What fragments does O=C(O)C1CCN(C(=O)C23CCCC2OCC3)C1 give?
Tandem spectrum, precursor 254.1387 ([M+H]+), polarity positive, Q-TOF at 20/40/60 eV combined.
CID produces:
70.0658,6 C4H8N+;
77.0392,16 C6H5+;
83.0862,13 C6H11+;
91.0544,18 C7H7+;
93.0708,26 C7H9+;
98.0609,18 C5H8NO+;
111.0811,42 C7H11O+;
114.0558,3 C5H8NO2+;
116.0715,30 C5H10NO2+;
121.0656,4 C8H9O+;
124.0397,4 C6H6NO2+;
139.0764,56 C8H11O2+;
142.0505,21 C6H8NO3+;
180.1032,4 C10H14NO2+;
236.1289,33 C13H18NO3+;
254.1396,100 C13H20NO4+
Ion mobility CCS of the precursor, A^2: 152.8
